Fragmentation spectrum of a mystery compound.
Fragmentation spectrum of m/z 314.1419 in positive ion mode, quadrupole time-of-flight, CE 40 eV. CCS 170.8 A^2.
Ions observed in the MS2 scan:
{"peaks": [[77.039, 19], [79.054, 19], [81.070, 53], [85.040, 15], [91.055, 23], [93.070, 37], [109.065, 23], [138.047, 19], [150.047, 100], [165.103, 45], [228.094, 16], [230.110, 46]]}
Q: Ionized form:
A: [M+H]+
Q: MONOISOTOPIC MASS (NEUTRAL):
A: 313.1339
Q: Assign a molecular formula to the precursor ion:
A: C16H17FN5O+
Q: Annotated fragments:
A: 230.110 C13H13FN3+; 165.103 C9H13N2O+; 150.047 C7H5FN3+; 93.070 C7H9+; 81.070 C6H9+
Q: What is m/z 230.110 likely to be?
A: C13H13FN3+
Q: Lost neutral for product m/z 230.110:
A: C3H4N2O
Q: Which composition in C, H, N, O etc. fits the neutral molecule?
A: C16H16FN5O
Q: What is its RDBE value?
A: 11
Q: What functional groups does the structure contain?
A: nitrile; pyridine; pyrrolidine; aryl fluoride
Q: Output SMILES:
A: C1CCC2CN(c3ncc(C#N)cc3F)CC12c1nc(C)no1
